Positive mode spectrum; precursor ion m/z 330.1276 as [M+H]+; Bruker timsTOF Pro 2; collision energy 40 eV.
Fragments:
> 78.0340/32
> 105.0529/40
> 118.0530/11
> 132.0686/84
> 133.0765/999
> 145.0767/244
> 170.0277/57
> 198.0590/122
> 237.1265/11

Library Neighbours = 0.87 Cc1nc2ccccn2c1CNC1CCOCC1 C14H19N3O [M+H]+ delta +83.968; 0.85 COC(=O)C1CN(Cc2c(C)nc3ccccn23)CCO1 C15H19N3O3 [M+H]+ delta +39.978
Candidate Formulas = C11H25Cl2N5S (-1.4 ppm), C17H19N3O2S (+1.6 ppm), C14H20FN3O3S (-1.9 ppm), C17H16FN3O3 (+8.4 ppm); 52 CHNOPSFCl formulas within 10 ppm
Formula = C17H19N3O2S
Precursor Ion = C17H20N3O2S+
Fragments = 198.0590 C9H12NO2S+; 170.0277 C7H8NO2S+; 145.0767 C9H9N2+; 133.0765 C8H9N2+; 132.0686 C8H8N2+
Smiles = CCS(=O)(=O)c1ccc(NCCc2cn3ccccc3n2)cc1
